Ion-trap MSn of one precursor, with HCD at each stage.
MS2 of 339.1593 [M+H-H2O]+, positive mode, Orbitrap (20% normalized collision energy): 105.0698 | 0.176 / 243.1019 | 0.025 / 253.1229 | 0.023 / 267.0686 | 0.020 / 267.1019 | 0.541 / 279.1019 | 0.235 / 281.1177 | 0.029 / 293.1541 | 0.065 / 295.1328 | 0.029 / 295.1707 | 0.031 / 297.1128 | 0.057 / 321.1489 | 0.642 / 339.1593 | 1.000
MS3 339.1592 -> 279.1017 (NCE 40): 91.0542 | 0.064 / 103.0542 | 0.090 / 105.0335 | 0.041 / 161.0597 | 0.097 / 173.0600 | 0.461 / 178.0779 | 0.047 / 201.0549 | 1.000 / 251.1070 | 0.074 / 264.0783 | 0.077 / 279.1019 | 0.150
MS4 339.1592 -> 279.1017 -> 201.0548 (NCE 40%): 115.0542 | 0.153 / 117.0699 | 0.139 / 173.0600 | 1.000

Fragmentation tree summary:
C21H23O4+ -(C3H8O)-> C18H15O3+ -(C6H6)-> C12H9O3+
Which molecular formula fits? C21H24O5. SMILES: c1ccccc1CCc1cc(OC)c2c(c1C(=O)O)OC(C(C)(C)O)C2.
